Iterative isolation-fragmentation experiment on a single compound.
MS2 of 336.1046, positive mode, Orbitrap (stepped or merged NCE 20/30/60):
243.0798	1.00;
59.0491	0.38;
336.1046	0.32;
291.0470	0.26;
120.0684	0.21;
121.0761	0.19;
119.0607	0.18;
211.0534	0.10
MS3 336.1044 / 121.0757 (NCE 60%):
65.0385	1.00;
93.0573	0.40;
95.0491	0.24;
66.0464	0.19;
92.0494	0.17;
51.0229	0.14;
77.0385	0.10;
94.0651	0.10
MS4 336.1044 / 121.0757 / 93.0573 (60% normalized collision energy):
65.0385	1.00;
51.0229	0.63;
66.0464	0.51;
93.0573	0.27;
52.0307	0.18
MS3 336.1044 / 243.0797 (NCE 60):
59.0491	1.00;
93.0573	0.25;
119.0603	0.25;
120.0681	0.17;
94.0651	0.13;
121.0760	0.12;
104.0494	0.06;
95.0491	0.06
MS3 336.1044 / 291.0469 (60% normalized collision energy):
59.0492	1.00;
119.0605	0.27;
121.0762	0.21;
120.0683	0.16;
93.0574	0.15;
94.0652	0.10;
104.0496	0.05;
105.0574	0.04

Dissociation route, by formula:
C12H22N3O4S2+, minus C2H7N gives C10H15N2O4S2+
adduct: [M+H]+
formula: C12H21N3O4S2
smiles: CN=S(=O)(c1ccc(NS(=O)(=O)CCOC)cc1)N(C)C
name: 4-(2-methoxyethanesulfonamido)-N,N,N-trimethylbenzene-1-sulfonoimidamide
